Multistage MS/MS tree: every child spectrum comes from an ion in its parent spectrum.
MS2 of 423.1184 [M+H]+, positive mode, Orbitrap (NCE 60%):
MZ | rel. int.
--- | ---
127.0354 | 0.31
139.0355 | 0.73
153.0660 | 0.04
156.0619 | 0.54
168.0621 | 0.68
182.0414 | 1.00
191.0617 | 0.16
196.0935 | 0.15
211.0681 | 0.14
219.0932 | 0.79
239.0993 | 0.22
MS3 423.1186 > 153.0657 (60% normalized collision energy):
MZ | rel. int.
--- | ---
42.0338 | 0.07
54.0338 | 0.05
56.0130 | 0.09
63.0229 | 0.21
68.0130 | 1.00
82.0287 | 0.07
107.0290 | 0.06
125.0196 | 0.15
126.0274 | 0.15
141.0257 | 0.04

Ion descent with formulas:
C20H21F2N2O4S+ -(C13H12F2O2S)-> C7H9N2O2+
1. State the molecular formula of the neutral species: C20H20F2N2O4S
2. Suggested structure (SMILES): c1cc(C)ccc1S(=O)(=O)CCCN1C(=O)NC(C)(c2ccc(F)cc2F)C1=O
